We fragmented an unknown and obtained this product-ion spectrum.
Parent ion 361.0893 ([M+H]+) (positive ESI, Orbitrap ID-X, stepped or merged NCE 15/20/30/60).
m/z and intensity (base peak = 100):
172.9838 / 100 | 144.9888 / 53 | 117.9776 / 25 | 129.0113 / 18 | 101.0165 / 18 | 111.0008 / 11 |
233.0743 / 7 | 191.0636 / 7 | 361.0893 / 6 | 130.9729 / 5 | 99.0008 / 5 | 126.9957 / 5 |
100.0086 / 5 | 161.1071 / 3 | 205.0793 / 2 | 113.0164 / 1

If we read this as [M+H]+, the neutral should be 361.0893 - 1.0073 = 360.0820 Da.
Filtering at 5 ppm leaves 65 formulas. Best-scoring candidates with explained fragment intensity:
C12H20ClF2N2O4P +0.8 ppm, 90%
C14H20N2O5S2 +1.8 ppm, 100%
C15H16N6OS2 -1.9 ppm, 100%
C11H13FN6O7 -2.6 ppm, 62%
C10H16F3N4O5P +2.7 ppm, 76%
No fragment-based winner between C15H16N6OS2 and C14H20N2O5S2; C15H16N6OS2 is assigned (-1.9 ppm, RDBE 11).
Interpreting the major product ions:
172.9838 C5H5N2OS2+, loss of C10H12N4
144.9888 C4H5N2S2+, loss of C11H12N4O
129.0113 C4H5N2OS+, loss of C11H12N4S
111.0008 C4H3N2S+, loss of C11H14N4OS
101.0165 C3H5N2S+, loss of C12H12N4OS
Product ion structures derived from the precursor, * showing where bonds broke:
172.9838 *SCC(=O)Nc1nccs1
129.0113 *C(=O)Nc1nccs1
101.0165 *Nc1nccs1
Class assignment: Azoles / Tetrazoles
Matched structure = 2-[(1-Mesityl-1H-tetraazol-5-yl)sulfanyl]-N-(1,3-thiazol-2-yl)acetamide, C15H16N6OS2, Cc1cc(C)c(-n2nnnc2SCC(=O)Nc2nccs2)c(C)c1
